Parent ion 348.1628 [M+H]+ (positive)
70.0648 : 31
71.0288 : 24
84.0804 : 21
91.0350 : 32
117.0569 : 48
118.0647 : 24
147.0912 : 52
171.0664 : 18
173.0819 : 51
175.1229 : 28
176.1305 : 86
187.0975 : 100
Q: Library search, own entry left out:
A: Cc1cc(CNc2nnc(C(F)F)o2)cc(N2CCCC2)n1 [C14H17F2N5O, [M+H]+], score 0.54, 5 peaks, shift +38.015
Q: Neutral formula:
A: C17H19F2N5O
Q: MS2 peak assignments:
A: 187.0975 C10H11N4+, 173.0819 C9H9N4+, 91.0350 C4H5F2+, 71.0288 C4H4F+, 70.0648 C4H8N+
Q: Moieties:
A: amide; pyridine; piperazine; pyrazole
Q: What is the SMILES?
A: C(=C)CC(F)(F)C(=O)N1CCN(c2cc(-c3cccnc3)[nH]n2)CC1
Q: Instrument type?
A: Orbitrap ID-X
Q: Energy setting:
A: NCE 60
